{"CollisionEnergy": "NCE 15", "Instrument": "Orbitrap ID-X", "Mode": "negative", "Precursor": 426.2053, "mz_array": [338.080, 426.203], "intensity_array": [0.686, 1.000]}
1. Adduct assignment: [M+Cl]-
2. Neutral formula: C22H33NO5
3. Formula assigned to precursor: C22H33ClNO5-
4. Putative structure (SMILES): C1=C2C(=O)OCC2C2(C)C(OC(=O)C(NC(C)=O)C(C)C)CCC(C)(C)C2C1
5. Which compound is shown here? Berkedrimane A
